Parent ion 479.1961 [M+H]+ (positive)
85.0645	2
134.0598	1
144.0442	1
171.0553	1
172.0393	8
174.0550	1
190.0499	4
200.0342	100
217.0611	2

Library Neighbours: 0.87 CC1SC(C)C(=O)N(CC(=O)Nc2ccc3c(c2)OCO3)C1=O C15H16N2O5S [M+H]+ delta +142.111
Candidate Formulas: C30H26N2O4 (-0.9 ppm), C14H30Cl2F2N10O2 (-2.1 ppm), C24H31ClN2O6 (+3.7 ppm); 139 CHNOPSFCl formulas within 5 ppm
Formula: C30H26N2O4
Smiles: O=C(NCC1CCCO1)c1cccc(N2C(=O)C3C4c5ccccc5C(c5ccccc54)C3C2=O)c1
Instrument: Orbitrap ID-X
Collision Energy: NCE 60%
